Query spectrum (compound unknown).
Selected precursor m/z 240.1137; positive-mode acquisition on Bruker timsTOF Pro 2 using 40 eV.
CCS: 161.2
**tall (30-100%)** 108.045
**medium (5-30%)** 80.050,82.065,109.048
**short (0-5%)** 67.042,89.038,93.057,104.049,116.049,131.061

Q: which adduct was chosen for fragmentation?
[M+H]+
Suggest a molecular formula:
C14H13N3O
Proposed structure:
Cc1[nH]ccc1C(=O)Nc1ccc(CC#N)cc1
